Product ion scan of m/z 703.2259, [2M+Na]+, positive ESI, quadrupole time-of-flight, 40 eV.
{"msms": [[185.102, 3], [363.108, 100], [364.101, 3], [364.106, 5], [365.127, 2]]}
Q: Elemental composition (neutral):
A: C17H16N4O4
Q: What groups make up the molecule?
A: amide; nitro; benzene ring; furan; pyrazole
Q: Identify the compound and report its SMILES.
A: Cc1cc(C)n(-c2ccccc2CNC(=O)c2ccc([N+](=O)[O-])o2)n1
